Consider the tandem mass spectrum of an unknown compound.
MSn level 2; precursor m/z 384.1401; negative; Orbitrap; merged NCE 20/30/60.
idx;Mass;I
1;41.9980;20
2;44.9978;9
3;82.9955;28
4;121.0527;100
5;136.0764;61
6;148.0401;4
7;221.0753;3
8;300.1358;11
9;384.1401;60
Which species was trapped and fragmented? [M-H]-
Neutral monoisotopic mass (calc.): 385.1460
Which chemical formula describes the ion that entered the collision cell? C20H22N3O3S-
Molecular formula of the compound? C20H23N3O3S
Annotation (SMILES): N1(C(=O)Nc2cc(C)ccc2OC)CC2CC(NC(=O)c3cccs3)C1C2
